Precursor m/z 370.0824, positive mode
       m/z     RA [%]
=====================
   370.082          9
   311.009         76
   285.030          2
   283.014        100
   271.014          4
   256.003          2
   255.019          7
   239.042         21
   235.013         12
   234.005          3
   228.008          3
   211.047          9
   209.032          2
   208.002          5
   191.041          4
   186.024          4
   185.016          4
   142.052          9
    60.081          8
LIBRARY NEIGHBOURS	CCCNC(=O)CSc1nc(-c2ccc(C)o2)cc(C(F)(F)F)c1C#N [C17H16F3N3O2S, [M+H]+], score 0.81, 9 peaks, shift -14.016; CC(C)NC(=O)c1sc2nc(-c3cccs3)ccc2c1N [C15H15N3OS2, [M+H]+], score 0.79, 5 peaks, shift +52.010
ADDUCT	[M+H]+
FORMULA	C16H14F3N3O2S
RDBE	10
SMILES	CCCNC(=O)CSc1nc(-c2ccco2)cc(C(F)(F)F)c1C#N
INSTRUMENT	Orbitrap ID-X
COLLISION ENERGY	NCE 20/30/60 merged
